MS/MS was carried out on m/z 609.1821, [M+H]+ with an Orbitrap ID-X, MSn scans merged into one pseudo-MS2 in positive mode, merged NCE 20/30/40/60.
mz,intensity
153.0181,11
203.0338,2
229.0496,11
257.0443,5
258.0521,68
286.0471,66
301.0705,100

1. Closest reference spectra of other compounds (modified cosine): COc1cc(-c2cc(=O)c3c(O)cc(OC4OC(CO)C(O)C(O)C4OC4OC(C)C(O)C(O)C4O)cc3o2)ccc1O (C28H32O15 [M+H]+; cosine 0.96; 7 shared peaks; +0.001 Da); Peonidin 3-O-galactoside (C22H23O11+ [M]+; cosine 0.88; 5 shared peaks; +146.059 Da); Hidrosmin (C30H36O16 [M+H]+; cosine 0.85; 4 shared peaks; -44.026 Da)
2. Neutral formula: C28H32O15
3. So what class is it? Phenylpropanoids and polyketides > Flavonoids
4. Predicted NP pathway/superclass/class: Shikimates and Phenylpropanoids > Flavonoids > Flavones
5. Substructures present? phenol; alcohol; methoxy; glycoside; benzene ring
6. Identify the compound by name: Neodiosmin
7. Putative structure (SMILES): COc1ccc(-c2cc(=O)c3c(O)cc(OC4OC(CO)C(O)C(O)C4OC4OC(C)C(O)C(O)C4O)cc3o2)cc1O
